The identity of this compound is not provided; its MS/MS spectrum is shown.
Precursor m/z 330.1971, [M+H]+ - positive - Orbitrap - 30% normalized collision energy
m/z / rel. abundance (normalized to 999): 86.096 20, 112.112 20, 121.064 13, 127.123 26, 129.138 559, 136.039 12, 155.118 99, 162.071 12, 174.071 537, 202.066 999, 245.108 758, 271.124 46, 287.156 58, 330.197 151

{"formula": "C19H24FN3O", "smiles": "CCCN1CCN(C(=O)Cc2cccn2-c2ccc(F)cc2)CC1", "name": "2-[1-(4-FLUOROPHENYL)-1H-PYRROL-2-YL]-1-(4-PROPYLPIPERAZIN-1-YL)ETHAN-1-ONE"}
